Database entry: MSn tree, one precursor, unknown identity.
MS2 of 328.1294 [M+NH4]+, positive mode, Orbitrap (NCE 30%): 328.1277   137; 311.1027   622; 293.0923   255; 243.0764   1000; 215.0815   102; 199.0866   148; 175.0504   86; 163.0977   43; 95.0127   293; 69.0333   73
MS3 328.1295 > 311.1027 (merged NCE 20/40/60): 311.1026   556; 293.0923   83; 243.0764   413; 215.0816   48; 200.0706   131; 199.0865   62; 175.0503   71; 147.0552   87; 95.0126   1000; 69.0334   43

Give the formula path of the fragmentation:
C17H18N3O4+ -(H3N)-> C17H15N2O4+
FORMULA	C17H14N2O4
SMILES	Cc1ccc(NC(=O)c2ccco2)cc1NC(=O)c1ccco1
